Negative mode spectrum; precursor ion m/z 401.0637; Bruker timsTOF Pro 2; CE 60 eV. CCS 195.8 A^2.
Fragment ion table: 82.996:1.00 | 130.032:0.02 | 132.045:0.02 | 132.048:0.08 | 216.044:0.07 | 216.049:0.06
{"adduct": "[M+HCOO]-", "candidate_formulas": "C18H16N2O2S2 (+0.5 ppm), C13H16F3O6P (+5.2 ppm), C12H18ClF5O2S (+5.3 ppm), C11H13N6O6P (+5.8 ppm); 145 CHNOPSFCl formulas within 10 ppm", "formula": "C18H16N2O2S2", "precursor_ion": "C19H17N2O4S2-", "smiles": "O=C(NCc1cccs1)c1cccc(C(=O)NCc2cccs2)c1"}
